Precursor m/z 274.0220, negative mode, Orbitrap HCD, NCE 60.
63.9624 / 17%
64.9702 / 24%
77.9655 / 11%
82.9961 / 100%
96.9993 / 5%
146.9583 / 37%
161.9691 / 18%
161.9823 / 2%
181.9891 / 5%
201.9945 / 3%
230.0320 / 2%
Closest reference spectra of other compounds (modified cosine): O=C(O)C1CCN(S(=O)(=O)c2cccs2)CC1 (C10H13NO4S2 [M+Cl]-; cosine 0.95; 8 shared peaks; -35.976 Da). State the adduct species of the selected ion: [M-H]-. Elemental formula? C10H13NO4S2. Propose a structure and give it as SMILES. O=C(O)C1CCCN(S(=O)(=O)c2cccs2)C1.
